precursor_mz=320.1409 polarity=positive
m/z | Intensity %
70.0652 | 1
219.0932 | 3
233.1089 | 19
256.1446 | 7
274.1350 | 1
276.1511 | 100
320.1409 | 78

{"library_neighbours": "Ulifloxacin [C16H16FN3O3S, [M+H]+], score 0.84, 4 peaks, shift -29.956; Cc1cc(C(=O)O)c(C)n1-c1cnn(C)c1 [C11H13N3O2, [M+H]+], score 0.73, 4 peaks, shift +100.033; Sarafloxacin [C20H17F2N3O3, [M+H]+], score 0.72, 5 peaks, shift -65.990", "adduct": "[M+H]+", "candidate_formulas": "C16H18FN3O3 (+1.3 ppm), C10H24Cl2FN5O (-1.8 ppm), C12H22F4NO2P (+3.7 ppm), C11H19ClFN7O (+3.9 ppm), C15H23ClFNO3 (-4.5 ppm); 22 CHNOPSFCl formulas within 5 ppm", "formula": "C16H18FN3O3", "fragments": "276.1511 C15H19FN3O+, 256.1446 C15H18N3O+, 233.1089 C13H14FN2O+, 219.0932 C12H12FN2O+", "class": "Quinoline carboxylic acids", "smiles": "CCn1cc(C(=O)O)c(=O)c2cc(F)c(N3CCNCC3)cc21", "name": "norfloxacin", "instrument": "Orbitrap ID-X", "collision_energy": "20% (normalized)"}
